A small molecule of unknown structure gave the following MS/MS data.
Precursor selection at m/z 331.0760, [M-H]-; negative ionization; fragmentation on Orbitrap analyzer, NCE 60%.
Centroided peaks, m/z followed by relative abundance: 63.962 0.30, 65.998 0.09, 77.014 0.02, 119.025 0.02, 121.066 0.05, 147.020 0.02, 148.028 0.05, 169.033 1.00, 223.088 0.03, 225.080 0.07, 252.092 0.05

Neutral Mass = 332.0831
Precursor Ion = C16H15N2O4S-
Formula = C16H16N2O4S
Rdbe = 10
Groups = aniline nitrogen; sulfonamide; benzene ring
Smiles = Cn1c(=O)oc2cc(NS(=O)(=O)c3ccc(CC)cc3)ccc21
Name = 4-ETHYL-N-(3-METHYL-2-OXO-2,3-DIHYDRO-1,3-BENZOXAZOL-6-YL)BENZENE-1-SULFONAMIDE
